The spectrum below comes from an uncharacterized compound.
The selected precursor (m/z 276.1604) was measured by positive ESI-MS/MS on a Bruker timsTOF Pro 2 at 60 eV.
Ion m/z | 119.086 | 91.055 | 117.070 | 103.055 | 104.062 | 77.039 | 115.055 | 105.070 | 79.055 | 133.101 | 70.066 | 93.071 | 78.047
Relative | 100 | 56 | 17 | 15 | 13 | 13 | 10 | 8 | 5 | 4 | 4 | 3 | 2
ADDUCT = [M+H]+
FORMULA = C16H21NO3
SMILES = Cc1ccc(CCC(=O)NC2(C(=O)O)CCC2)c(C)c1
